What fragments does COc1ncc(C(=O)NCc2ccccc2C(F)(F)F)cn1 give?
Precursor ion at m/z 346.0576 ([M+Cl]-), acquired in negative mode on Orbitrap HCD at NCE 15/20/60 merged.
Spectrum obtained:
95.0243 | 0.579; 109.0399 | 0.164; 310.0797 | 1.000; 346.0576 | 0.225
